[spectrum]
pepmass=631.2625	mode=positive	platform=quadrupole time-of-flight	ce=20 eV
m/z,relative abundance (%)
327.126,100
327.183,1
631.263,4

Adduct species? [2M+Na]+
What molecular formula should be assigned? C15H20N4OS
Precursor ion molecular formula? C30H40N8NaO2S2+
Degrees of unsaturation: 8
